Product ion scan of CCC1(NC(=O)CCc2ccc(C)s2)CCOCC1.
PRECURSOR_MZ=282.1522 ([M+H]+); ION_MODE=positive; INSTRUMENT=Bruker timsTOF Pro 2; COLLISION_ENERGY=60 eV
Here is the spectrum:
77.0393 (9), 78.0469 (6), 111.0269 (100)
